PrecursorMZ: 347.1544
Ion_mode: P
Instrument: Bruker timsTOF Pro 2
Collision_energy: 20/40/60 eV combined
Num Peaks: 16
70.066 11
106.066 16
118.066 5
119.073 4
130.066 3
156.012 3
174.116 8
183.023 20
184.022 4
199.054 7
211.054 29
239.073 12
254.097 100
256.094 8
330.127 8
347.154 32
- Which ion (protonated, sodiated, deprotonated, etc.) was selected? [M+H]+
- neutral_monoisotopic_mass: 346.1463
- Which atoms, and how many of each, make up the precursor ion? C17H23N4O2S+
- Determine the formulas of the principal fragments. 330.127 C17H20N3O2S+, 254.097 C11H16N3O2S+, 239.073 C10H13N3O2S+, 174.116 C11H14N2+, 119.073 C8H9N+, 118.066 C8H8N+, 106.066 C7H8N+, 70.066 C4H8N+
- Which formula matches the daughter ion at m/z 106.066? C7H8N+
- What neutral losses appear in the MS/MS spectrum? H3N (ammonia) to 330.127
- So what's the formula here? C17H22N4O2S
- Rings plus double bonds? 9
- Groups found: tertiary amine, aniline nitrogen, sulfonamide, benzene ring, pyridine, piperazine
- Structural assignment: NS(=O)(=O)c1ccc(N2CCN(CCc3ccncc3)CC2)cc1
